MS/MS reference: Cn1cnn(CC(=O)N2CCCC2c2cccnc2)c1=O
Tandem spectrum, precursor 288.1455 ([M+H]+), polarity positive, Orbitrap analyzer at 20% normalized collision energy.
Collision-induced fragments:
No.          Ion m/z      Abund        annotation
---------------------------------------------------
1            288.1455     100          C14H18N5O2+
2            132.0803     16           C9H10N+
3            112.0501     6            C4H6N3O+
4            149.1069     3            C9H13N2+
